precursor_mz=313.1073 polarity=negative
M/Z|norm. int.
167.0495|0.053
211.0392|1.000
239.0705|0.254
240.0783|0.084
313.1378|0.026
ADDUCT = [M-H]-
CANDIDATE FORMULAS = C12H27O3PS2 (+2.1 ppm), C18H18O5 (-2.7 ppm), C11H23O8P (+4.8 ppm); 23 CHNOPSFCl formulas within 5 ppm
FORMULA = C18H18O5
GROUPS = carboxylic acid, ketone, benzene ring
SMILES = CCOc1ccc(C(=O)c2ccccc2C(=O)O)cc1OCC
INSTRUMENT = Orbitrap ID-X
COLLISION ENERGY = 30% (normalized)
